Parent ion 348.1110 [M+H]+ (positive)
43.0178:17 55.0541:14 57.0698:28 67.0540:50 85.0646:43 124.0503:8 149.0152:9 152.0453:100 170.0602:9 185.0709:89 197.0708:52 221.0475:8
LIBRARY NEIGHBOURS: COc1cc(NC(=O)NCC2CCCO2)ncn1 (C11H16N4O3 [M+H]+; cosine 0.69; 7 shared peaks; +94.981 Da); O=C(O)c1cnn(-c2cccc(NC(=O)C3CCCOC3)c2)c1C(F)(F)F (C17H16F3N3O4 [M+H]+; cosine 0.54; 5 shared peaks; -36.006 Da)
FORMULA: C17H18ClN3O3
SMILES: O=C1NC2=C(C(=O)N(CC3CCCO3)C2)C(c2ccccc2Cl)N1
INSTRUMENT: Orbitrap ID-X
COLLISION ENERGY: NCE 60
